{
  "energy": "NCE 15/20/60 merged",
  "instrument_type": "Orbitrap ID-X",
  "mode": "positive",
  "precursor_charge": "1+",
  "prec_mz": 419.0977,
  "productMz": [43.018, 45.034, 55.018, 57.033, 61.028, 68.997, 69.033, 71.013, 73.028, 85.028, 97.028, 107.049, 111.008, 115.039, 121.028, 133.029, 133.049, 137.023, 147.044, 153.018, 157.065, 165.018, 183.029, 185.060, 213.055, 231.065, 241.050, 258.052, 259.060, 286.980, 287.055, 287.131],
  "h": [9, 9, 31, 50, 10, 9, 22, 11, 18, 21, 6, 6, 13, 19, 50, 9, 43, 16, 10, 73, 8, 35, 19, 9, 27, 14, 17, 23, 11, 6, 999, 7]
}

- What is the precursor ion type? [M+H]+
- Write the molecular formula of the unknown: C20H18O10
- Molecule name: Juglanin
- Write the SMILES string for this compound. O=c1c(OC2OC(CO)C(O)C2O)c(-c2ccc(O)cc2)oc2cc(O)cc(O)c12
